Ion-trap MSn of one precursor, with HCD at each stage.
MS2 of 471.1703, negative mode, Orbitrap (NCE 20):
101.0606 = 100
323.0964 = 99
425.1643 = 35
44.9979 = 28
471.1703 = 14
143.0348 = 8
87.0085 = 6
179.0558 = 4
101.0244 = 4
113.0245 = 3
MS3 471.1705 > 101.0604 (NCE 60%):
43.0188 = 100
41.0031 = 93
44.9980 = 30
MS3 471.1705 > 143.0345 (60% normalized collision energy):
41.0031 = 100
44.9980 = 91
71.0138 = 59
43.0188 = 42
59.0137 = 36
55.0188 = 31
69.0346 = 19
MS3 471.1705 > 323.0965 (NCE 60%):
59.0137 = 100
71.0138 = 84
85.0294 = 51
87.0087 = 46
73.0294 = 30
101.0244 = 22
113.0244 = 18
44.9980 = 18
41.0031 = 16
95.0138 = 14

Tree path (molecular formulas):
C18H31O14- -(C13H22O12)-> C5H9O2-
C18H31O14- -(C12H24O10)-> C6H7O4-
C18H31O14- -(C6H12O4)-> C12H19O10-
ADDUCT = [M+HCOO]-
FORMULA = C17H30O12
SMILES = CCC(C)C(=O)OC1C(OC2OC(CO)C(O)C(O)C2O)OC(CO)C(O)C1O
